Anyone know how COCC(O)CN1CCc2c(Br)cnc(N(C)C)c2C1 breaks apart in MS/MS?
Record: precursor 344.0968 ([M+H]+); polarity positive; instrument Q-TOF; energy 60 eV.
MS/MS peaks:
210.987 100
105.058 97
184.983 78
227.015 47
Collision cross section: 170.3
